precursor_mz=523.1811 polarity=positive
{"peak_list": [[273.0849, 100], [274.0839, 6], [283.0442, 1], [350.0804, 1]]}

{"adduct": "[2M+Na]+", "formula": "C12H14N2O4", "fragments": "273.0849 C12H14N2NaO4+", "instrument": "Bruker timsTOF Pro 2", "collision_energy": "20/40 eV combined", "ccs": "212.8"}
